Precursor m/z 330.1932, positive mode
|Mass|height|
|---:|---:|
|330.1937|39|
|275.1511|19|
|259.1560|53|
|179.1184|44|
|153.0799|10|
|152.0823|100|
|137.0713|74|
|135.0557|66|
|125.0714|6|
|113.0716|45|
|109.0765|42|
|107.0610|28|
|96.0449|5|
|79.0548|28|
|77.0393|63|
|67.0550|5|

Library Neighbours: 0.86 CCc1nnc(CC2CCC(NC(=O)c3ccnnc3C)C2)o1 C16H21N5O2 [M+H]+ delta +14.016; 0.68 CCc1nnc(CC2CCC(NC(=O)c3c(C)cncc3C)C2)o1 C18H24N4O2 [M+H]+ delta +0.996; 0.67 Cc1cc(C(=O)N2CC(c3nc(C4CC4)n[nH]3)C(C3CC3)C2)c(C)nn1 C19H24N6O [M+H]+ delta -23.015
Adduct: [M+H]+
Candidate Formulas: C17H23N5O2 (+2.3 ppm), C16H28ClN3O2 (-3.3 ppm), C14H27ClF3N3 (+4.1 ppm), C12H23F4N5O (+6.2 ppm), C13H29ClFN3O3 (-6.8 ppm); 27 CHNOPSFCl formulas within 10 ppm
Formula: C17H23N5O2
Fragments: 152.0823 C7H10N3O+; 137.0713 C7H9N2O+; 135.0557 C7H7N2O+
Smiles: CCc1nnc(CC2CCC(NC(=O)c3cc(C)nnc3C)C2)o1
Instrument: Bruker timsTOF Pro 2
Collision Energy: 40 eV
Ccs: 180.6
